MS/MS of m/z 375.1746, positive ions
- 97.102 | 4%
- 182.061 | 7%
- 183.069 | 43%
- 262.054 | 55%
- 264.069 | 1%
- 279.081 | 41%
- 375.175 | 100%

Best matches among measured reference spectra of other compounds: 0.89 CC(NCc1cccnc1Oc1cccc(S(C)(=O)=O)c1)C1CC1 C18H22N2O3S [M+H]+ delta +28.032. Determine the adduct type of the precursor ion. [M+H]+. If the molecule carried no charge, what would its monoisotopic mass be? 374.1664. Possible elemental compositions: C11H28FN6O3PS (+2.1 ppm), C20H26N2O3S (+2.4 ppm), C16H30F3O2PS (+4.5 ppm), C15H27ClN6OS (+4.7 ppm), C11H26N4O10 (+6.5 ppm); 89 CHNOPSFCl formulas within 10 ppm. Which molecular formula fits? C20H26N2O3S. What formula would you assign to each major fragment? 279.081 C13H15N2O3S+, 262.054 C13H12NO3S+, 183.069 C12H9NO+. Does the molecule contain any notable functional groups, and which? sulfone, secondary amine, benzene ring, pyridine. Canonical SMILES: CC(NCc1cccnc1Oc1cccc(S(C)(=O)=O)c1)C1CCCC1. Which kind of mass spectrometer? Bruker timsTOF Pro 2. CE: 20 eV. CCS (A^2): 187.3.
